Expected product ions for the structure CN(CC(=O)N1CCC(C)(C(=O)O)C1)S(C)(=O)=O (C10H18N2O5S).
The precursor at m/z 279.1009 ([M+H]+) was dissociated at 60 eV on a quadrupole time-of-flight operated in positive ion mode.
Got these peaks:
strong (>30%): 84.0813 [C5H10N+]
medium (5-30%): 68.0506 [C4H6N+] 78.9853 [CH3O2S+] 82.0656 [C5H8N+] 112.0760 [C6H10NO+] 122.0277 [C3H8NO2S+]
weak (<5%): 67.0549 [C5H7+] 130.0870 [C6H12NO2+]
